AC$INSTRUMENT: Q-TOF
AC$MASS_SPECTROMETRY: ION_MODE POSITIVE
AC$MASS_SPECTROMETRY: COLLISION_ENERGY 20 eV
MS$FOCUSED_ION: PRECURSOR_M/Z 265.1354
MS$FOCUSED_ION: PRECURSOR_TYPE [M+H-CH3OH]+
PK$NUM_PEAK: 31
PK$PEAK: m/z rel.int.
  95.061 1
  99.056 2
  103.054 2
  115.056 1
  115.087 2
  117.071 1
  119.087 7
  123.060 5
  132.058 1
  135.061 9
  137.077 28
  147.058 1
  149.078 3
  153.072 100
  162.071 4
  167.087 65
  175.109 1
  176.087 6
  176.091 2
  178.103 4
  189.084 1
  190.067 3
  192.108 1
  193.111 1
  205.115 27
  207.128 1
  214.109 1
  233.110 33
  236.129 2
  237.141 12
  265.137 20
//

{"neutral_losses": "CO (carbon monoxide) to 237.141, CH4O (methanol) to 233.110", "formula": "C15H21FN2O3", "smiles": "C(CN1CCNC(=O)C1c1ccc(F)cc1C)(OC)OC", "name": "4-(2,2-dimethoxyethyl)-3-(4-fluoro-2-methylphenyl)piperazin-2-one"}
